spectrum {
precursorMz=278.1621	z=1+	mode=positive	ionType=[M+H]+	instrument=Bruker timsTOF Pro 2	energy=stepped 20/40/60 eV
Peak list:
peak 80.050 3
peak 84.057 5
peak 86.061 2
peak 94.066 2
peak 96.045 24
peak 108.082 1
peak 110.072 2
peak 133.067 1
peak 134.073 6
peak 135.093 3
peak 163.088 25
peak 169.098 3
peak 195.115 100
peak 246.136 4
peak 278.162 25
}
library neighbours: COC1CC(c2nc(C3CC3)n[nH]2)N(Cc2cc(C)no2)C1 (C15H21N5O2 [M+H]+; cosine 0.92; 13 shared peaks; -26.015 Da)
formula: C13H19N5O2
neutral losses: CH4O (methanol) to 246.136
name: 5-[(2S,4R)-4-methoxy-1-[(3-methyl-1,2-oxazol-5-yl)methyl]pyrrolidin-2-yl]-3-methyl-1H-1,2,4-triazole
smiles: COC1CC(c2nc(C)n[nH]2)N(Cc2cc(C)no2)C1
